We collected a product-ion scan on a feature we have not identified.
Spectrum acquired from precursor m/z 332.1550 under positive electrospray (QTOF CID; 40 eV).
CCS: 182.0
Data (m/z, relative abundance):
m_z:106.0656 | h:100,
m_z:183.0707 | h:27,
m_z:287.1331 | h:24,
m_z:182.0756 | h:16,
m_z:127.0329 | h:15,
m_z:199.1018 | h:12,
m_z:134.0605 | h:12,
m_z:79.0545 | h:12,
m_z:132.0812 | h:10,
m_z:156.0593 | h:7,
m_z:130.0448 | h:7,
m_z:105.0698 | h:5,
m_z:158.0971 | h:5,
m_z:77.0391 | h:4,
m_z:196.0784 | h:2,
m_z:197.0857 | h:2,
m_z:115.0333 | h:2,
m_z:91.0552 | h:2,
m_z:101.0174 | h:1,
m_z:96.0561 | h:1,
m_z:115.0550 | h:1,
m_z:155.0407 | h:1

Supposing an [M+H]+ ion, M works out to 332.1550 - 1.0073 = 331.1477 Da.
Taking C16H21N5OS from the 43 candidates at 10 ppm (+3.1 ppm error, RDBE 9).
Fragment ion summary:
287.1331 C15H19N4S+, loss of formamide (or NH3 + CO) (CH3NO)
199.1018 C8H15N4S+, loss of C8H7NO
183.0707 C7H11N4S+, loss of C9H11NO
182.0756 C8H12N3S+, loss of C8H10N2O
134.0605 C8H8NO+, loss of C8H14N4S
127.0329 C5H7N2S+, loss of C11H15N3O
106.0656 C7H8N+, loss of C9H14N4OS
The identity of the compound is CCc1nsc(N2CCN(C(C(N)=O)c3ccccc3)CC2)n1, formula C16H21N5OS.
